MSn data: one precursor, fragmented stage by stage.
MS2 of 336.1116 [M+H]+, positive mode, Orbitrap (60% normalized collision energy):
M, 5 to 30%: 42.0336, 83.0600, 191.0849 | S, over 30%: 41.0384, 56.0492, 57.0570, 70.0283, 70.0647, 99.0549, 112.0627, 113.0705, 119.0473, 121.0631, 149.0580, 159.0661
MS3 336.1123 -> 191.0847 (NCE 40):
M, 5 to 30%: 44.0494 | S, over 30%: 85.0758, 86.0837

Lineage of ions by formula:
C14H18N5O3S+ -(C7H3N3O)-> C7H15N2O2S+
Q: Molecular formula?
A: C14H17N5O3S
Q: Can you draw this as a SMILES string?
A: O=C(c1ccc2nccn2n1)N1CCN(S(=O)(=O)C2CC2)CC1
